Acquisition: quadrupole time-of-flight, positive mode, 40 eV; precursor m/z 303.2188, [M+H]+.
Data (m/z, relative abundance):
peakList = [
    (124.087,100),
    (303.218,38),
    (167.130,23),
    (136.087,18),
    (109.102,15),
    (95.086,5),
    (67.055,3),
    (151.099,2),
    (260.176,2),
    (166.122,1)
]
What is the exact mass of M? 302.2107. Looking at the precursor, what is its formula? C17H27N4O+. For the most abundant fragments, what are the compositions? 167.130 C8H15N4+, 136.087 C7H10N3+, 124.087 C6H10N3+, 109.102 C8H13+, 95.086 C7H11+. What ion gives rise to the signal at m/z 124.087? C6H10N3+. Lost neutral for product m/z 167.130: C9H12O. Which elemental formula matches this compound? C17H26N4O. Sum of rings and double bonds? 7. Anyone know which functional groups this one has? amide. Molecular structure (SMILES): CN(Cc1nnc(C2CC2)n1C)C(=O)CC1CC2CCC1C2.
